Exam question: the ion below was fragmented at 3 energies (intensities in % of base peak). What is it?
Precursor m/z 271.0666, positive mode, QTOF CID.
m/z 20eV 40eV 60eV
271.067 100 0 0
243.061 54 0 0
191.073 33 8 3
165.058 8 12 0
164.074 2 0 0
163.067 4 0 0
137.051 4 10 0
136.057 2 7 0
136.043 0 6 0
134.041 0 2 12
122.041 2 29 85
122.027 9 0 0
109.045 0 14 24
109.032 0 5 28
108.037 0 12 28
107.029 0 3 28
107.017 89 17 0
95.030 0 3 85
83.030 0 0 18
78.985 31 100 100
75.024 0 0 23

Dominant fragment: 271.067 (C10H12FN4O2S+) at low energy, 78.985 (CH3O2S+) at high energy.
Adduct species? [M+H]+. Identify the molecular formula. C10H11FN4O2S. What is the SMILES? CS(=O)(=O)CCn1nnc(-c2cccc(F)c2)n1.
